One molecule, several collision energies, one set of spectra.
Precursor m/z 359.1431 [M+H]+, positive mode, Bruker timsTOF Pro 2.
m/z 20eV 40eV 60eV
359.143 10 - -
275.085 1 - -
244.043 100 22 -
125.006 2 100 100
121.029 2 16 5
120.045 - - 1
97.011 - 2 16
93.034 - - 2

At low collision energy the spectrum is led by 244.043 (C13H10NO2S+); at high energy, 125.006 (C6H5OS+) takes over.
1. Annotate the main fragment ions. 244.043 C13H10NO2S+; 125.006 C6H5OS+; 97.011 C5H5S+
2. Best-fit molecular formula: C19H22N2O3S
3. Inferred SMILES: C1CC(N(C)C(=O)c2ccc(NC(=O)c3csc(C)c3)cc2)CCO1
